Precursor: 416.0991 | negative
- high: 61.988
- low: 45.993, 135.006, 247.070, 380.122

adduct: [M+Cl]-
formula: C18H18F3N3O3
smiles: Cc1ccc(NC(=O)N2CCN(C(=O)c3ccoc3C(F)(F)F)CC2)cc1
instrument: Orbitrap ID-X
collision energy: NCE 15/20/60 merged
